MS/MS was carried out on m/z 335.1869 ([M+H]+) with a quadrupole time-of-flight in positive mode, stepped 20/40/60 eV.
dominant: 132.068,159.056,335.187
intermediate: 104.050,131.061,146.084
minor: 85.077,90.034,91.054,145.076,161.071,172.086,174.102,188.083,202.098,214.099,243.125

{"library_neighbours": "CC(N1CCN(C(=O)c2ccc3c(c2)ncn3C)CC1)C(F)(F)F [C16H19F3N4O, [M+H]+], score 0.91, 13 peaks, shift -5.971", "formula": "C20H22N4O", "fragments": "159.056 C9H7N2O+; 146.084 C9H10N2+; 132.068 C8H8N2+; 131.061 C8H7N2+; 104.050 C7H6N+", "diagnostic_ions": "91.054 = benzyl/tropylium", "smiles": "Cc1nc2cc(C(=O)N3CCN(Cc4ccccc4)CC3)ccc2[nH]1", "name": "5-(4-benzylpiperazine-1-carbonyl)-2-methyl-1H-1,3-benzodiazole"}
